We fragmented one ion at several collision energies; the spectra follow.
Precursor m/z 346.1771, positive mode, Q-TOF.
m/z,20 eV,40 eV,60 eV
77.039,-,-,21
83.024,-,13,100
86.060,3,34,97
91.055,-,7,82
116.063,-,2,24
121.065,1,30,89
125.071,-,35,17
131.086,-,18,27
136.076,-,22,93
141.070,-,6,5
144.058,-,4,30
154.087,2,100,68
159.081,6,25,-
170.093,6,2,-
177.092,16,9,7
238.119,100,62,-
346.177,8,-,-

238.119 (C11H16N3O3+) dominates at low energy and 83.024 (C3H3N2O+) at high energy.
adduct: [M+H]+
formula: C18H23N3O4
smiles: O(CCCC(=O)N1CC(O)CC1c1nc(C)no1)c1ccccc1C
